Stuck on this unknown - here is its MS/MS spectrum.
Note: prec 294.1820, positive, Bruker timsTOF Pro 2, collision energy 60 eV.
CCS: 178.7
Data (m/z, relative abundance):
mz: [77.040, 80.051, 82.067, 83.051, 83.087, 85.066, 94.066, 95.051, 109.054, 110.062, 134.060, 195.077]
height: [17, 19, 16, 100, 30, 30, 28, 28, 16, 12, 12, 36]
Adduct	[M+H]+
Neutral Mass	293.1739
Precursor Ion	C15H24N3O3+
Formula	C15H23N3O3
Groups	amide
Smiles	O=C(Cc1noc(C2CCOCC2)n1)NC1CCCCC1
